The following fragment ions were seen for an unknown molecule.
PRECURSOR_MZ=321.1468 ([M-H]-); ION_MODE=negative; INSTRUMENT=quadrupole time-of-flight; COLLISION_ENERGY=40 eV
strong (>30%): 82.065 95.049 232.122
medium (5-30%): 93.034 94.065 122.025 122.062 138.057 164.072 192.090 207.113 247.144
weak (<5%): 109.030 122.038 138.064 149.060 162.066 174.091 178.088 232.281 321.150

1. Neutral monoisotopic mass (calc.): 322.1529
2. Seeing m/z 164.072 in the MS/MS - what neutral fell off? C7H11NO3
3. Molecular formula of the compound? C16H22N2O5
4. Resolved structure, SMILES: Cc1oc(C)cc1C(=O)N1CCN(C2(C(=O)O)CCOC2)CC1
